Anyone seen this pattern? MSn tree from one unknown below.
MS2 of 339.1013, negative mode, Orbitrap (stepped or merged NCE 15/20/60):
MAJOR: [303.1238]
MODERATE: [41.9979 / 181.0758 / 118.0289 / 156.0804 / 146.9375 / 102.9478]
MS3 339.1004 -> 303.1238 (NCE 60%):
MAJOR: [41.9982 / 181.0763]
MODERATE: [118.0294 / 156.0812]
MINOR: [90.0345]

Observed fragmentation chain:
C18H16ClN4O- -(ClH)-> C18H15N4O-
Precursor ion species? [M+Cl]-
Assigned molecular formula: C18H16N4O
Q: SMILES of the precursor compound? Cc1ccc2nc(C)c(C(=O)NN=Cc3cccnc3)cc2c1
Name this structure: 2,6-dimethyl-N'-(3-pyridinylmethylene)-3-quinolinecarbohydrazide
